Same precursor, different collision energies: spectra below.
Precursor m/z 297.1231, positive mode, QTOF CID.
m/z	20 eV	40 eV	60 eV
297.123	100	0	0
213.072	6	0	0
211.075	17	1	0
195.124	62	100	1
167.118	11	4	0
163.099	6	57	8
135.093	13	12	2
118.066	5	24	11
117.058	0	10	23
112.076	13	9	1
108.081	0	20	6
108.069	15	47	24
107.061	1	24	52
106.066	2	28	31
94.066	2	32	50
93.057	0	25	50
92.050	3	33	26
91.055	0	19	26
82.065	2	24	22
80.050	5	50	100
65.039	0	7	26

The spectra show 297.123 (C12H18ClN6O+) as the strongest signal at low energy, with 80.050 (C5H6N+) taking its place at high energy.
Adduct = [M+H]+
Fragments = 195.124 C9H15N4O+; 163.099 C8H11N4+; 112.076 C6H10NO+; 108.081 C7H10N+; 108.069 C6H8N2+; 107.061 C6H7N2+; 106.066 C7H8N+; 94.066 C6H8N+
Formula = C12H17ClN6O
Smiles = N1(CCn2cc(Cl)cn2)CC(OC)C(c2c[nH]nn2)C1
